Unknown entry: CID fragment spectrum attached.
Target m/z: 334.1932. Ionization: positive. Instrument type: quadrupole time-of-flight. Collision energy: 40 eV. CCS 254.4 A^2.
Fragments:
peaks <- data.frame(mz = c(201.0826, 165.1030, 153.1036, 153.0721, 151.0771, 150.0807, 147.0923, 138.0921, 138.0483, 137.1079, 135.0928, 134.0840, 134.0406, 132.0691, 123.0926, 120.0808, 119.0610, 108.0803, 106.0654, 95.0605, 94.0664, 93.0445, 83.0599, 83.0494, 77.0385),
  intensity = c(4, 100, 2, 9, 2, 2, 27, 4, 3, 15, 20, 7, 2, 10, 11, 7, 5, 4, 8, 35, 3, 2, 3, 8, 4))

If [M+H]+ is correct, the neutral compound is 334.1932 - 1.0073 = 333.1859 Da.
Only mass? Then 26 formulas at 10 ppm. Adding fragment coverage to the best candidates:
C11H24FN9S -0.1 ppm, 98%
C19H28NO2P +0.5 ppm, 98%
C15H25F2N3O3 -1.4 ppm, 98%
C18H24FN3O2 +2.0 ppm, 100%
C11H21F2N9O +6.6 ppm, 99%
Note: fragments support C18H24FN3O2 best. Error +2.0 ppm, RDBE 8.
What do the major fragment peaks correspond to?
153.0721 C9H10FO+, loss of C9H15N3O
137.1079 C8H13N2+, loss of C10H12FNO2
134.0840 C8H10N2+, loss of C10H15FNO2
120.0808 C8H10N+, loss of C10H15FN2O2
108.0803 C7H10N+, loss of C11H15FN2O2
106.0654 C7H8N+, loss of C11H17FN2O2
95.0605 C5H7N2+, loss of C13H18FNO2
83.0494 C5H7O+, loss of C13H18FN3O
77.0385 C6H5+, loss of C12H20FN3O2; phenyl
Proposed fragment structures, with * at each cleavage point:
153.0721 *CCc1ccc(OC)c(F)c1
95.0605 *C(*)c1cnn(C)c1
83.0494 *CC1CCOC1*
Candidate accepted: COc1ccc(CCNCC2CCOC2c2cnn(C)c2)cc1F, C18H24FN3O2.
